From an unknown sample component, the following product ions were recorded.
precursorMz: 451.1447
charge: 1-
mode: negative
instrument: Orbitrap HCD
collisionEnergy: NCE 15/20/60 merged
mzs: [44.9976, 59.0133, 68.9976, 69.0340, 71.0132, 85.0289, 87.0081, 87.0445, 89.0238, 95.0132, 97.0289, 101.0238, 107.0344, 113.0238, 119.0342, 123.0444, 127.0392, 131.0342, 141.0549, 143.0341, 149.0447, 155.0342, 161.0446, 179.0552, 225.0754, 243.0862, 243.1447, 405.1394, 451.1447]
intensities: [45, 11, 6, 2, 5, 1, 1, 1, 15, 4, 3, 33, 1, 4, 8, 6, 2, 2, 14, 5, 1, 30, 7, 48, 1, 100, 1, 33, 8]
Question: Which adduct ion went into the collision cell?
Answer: [M+HCOO]-
Question: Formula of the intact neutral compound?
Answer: C17H26O11
Question: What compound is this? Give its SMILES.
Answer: COC(=O)C1=COC(OC2OC(CO)C(O)C(O)C2O)C2C(C)OC(O)CC12
Question: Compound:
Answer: Morroniside
Question: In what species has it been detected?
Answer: Lonicera tatarica, Lonicera japonica, Cornus officinalis, Lonicera periclymenum, among others
